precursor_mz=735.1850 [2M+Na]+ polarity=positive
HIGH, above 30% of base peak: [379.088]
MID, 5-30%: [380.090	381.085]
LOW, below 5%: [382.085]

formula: C14H20N4O3S2
instrument: Bruker timsTOF Pro 2
collision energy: 60 eV
ccs: 254.9
